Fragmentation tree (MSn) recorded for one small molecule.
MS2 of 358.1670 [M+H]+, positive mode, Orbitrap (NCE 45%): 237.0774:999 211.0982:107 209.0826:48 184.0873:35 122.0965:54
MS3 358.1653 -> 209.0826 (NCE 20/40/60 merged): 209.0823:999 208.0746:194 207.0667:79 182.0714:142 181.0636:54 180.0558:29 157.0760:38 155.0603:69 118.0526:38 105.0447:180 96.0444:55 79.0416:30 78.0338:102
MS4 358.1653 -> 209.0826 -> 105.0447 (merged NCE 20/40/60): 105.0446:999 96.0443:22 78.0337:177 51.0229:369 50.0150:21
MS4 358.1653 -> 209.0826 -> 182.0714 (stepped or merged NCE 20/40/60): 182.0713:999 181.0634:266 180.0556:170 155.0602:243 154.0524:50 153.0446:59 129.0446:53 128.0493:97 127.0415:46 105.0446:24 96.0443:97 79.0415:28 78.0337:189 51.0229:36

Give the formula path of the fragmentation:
C21H20N5O+ -(C9H11NO)-> C12H9N4+ -(CHN)-> C11H8N3+
formula: C21H19N5O
smiles: Cc1ccc(NC(=O)Nc2c(-c3ccncc3)nc3ccccn23)cc1C
name: 1-(3,4-DIMETHYLPHENYL)-3-[2-(PYRIDIN-4-YL)IMIDAZO[1,2-A]PYRIDIN-3-YL]UREA
